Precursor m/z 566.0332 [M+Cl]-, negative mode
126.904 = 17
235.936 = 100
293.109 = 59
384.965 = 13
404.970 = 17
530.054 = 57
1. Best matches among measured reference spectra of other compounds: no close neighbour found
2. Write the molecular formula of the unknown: C21H21F3IN3O2
3. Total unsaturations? 11
4. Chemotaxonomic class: Benzenoids > Benzene and substituted derivatives > Benzoic acids and derivatives
5. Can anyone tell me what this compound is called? Cobimetinib
6. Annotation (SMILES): O=C(c1ccc(F)c(F)c1Nc1ccc(I)cc1F)N1CC(O)(C2CCCCN2)C1
7. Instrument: Orbitrap ID-X
8. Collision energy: 20% (normalized)
